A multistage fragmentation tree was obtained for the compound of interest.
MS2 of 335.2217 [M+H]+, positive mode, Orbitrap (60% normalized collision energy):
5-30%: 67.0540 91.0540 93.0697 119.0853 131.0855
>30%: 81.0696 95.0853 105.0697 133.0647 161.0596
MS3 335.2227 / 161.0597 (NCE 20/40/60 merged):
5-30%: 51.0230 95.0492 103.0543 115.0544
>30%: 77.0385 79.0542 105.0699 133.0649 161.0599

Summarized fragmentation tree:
C20H31O4+, minus C10H22O2 gives C10H9O2+
FORMULA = C20H30O4
CLASS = Naphthofurans
SMILES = CC1C2=CC(=O)OC2(O)CC2C1CCC1C(C)(C)CCC(O)C21C
NAME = 1,10a-dihydroxy-4,4,7,11b-tetramethyl-1,2,3,4a,5,6,6a,7,11,11a-decahydronaphtho[2,1-f][1]benzofuran-9-one
